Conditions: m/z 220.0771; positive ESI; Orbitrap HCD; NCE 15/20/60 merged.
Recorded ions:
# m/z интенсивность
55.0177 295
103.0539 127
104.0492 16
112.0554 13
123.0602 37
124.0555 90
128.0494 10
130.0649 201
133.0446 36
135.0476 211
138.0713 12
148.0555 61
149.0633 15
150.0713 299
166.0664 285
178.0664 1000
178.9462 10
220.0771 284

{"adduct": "[M+H-H2O]+", "neutral_mass": "237.0801", "precursor_ion": "C12H11FNO2+", "fragments": "178.0664 C10H9FNO+, 150.0713 C9H9FN+, 55.0177 C3H3O+", "formula": "C12H12FNO3", "rdbe": "7", "groups": "carboxylic acid; lactam; benzene ring; aryl fluoride", "smiles": "O=C(O)CCN1C(=O)CCc2cc(F)ccc21"}
